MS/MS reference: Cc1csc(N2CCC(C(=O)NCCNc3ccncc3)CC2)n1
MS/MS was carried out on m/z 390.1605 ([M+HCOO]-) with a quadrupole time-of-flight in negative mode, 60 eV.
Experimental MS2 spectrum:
MZ: 79.0296 93.0451 99.0069 107.0570 112.0095 113.0169 122.0610 131.0609 134.0734 136.0838 261.1006
I(rel): 3.2 100.0 2.7 2.5 37.1 36.3 3.0 2.5 3.3 2.5 3.3
ann: [C4H3N2-] [C5H5N2-] - - - [C4H5N2S-] [C7H8NO-] - [C7H8N3-] - -
Collision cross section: 213.8
